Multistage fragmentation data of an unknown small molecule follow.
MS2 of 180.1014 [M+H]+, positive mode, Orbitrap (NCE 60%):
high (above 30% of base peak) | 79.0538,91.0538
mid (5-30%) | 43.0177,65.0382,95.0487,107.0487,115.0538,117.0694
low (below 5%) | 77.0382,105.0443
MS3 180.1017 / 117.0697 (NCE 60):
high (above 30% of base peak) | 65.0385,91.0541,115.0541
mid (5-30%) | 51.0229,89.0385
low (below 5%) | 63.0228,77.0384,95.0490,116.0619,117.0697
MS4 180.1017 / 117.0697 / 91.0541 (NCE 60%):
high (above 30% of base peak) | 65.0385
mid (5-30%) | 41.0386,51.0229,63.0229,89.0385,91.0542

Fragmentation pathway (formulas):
C10H14NO2+, minus CH5NO2 gives C9H9+, minus C2H2 gives C7H7+
- Predicted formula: C10H13NO2
- What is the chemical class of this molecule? Organic acids and derivatives / Carboxylic acids and derivatives
- Inferred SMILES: CCC(N)(C(=O)O)c1ccccc1
- Give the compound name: 2-amino-2-phenylbutanoic acid
